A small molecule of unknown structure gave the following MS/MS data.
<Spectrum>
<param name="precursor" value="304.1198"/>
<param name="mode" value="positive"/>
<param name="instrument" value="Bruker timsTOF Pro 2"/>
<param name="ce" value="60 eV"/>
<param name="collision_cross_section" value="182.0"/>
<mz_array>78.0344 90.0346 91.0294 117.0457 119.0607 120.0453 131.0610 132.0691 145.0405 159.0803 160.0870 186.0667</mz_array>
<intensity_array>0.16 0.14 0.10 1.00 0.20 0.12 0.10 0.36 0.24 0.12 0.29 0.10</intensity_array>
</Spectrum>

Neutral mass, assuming [M+H]+: 304.1198 - 1.0073 = 303.1125 Da.
How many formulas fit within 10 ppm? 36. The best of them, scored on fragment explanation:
C9H15ClFN9 +0.7 ppm, 100%
C17H13N5O +1.7 ppm, 100%
C14H14FN5O2 -2.1 ppm, 100%
C15H18N3O2P -3.8 ppm, 100%
Result: C17H13N5O (+1.7 ppm, RDBE 14). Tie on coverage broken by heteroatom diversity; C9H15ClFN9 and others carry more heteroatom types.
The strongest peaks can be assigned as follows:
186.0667 C10H8N3O+, loss of C7H6N2
160.0870 C9H10N3+, loss of C8H4N2O
145.0405 C8H5N2O+, loss of C9H9N3
120.0453 C7H6NO+, loss of C10H8N4
119.0607 C7H7N2+, loss of C10H7N3O
117.0457 C7H5N2+, loss of C10H9N3O
90.0346 C6H4N+, loss of C11H10N4O
Assign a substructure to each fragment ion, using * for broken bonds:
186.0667 *C(=O)Nc1ccc(-c2ncc[nH]2)cc1
160.0870 *Nc1ccc(-c2ncc[nH]2)cc1
145.0405 *C(=O)c1ccc2nccn2c1
120.0453 *C(=O)Nc1ccc(*)cc1
Conclusion: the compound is O=C(Nc1ccc(-c2ncc[nH]2)cc1)c1ccc2nccn2c1, formula C17H13N5O.
Closely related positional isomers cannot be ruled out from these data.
